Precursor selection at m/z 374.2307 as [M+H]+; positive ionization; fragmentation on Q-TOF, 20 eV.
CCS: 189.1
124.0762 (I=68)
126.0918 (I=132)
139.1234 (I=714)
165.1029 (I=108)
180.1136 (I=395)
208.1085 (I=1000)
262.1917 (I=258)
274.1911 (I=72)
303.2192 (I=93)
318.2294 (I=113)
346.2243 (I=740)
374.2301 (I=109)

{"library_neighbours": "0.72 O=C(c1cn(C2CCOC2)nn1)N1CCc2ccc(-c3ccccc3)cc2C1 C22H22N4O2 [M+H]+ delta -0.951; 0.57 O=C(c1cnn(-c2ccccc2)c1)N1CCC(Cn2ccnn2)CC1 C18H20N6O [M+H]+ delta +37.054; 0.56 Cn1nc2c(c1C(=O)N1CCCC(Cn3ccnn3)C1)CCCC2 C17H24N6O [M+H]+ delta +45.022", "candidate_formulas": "C18H27N7O2 (+2.1 ppm), C20H36ClNOS (+7.5 ppm), C17H34F3NO2S (-7.5 ppm), C12H32ClN7O4 (+8.0 ppm), C11H32N7O5P (+8.5 ppm); 38 CHNOPSFCl formulas within 10 ppm", "formula": "C18H27N7O2", "fragments": "274.1911 C16H24N3O+, 262.1917 C15H24N3O+, 208.1085 C10H14N3O2+, 180.1136 C9H14N3O+, 165.1029 C9H13N2O+, 139.1234 C8H15N2+, 126.0918 C7H12NO+, 124.0762 C7H10NO+", "groups": "amide; piperidine", "smiles": "O=C(Cn1cnnn1)N1CCCC(Cc2nc(C3CCCCCC3)no2)C1"}
